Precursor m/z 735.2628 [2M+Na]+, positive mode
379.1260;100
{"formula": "C19H20N2O5", "precursor_ion": "C38H40N4NaO10+", "fragments": "379.1260 C19H20N2NaO5+", "instrument": "Bruker timsTOF Pro 2", "collision_energy": "40 eV", "ccs": "276.5"}
